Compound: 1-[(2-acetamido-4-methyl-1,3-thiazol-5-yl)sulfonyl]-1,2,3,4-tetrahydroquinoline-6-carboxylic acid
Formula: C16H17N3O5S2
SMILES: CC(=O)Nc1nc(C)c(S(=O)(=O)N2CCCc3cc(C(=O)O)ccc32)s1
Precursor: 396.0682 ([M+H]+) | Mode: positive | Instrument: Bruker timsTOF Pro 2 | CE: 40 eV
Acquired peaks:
• 378.059|25 <C16H16N3O4S2+>
• 354.058|42 <C14H16N3O4S2+>
• 336.048|24 <C14H14N3O3S2+>
• 218.988|10
• 178.995|70
• 177.079|100
• 176.979|42 <C4H5N2O2S2+>
• 176.071|43 <C10H10NO2+>
• 160.076|80 <C10H10NO+>
• 159.069|23 <C10H9NO+>
• 158.059|12
• 156.036|40 <C6H8N2OS+>
• 139.062|6
• 132.081|36 <C9H10N+>
• 131.074|57 <C9H9N+>
• 117.058|8 <C8H7N+>
• 115.033|57 <C4H7N2S+>
• 114.026|93 <C4H6N2S+>
• 95.035|14
• 87.014|30
Ion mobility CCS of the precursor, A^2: 189.4
